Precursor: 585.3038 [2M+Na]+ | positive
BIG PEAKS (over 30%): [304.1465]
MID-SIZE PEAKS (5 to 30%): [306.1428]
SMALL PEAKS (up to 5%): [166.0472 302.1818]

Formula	C14H23N3OS
Instrument	Bruker timsTOF Pro 2
Collision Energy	stepped 20/40/60 eV
Ccs	245.8
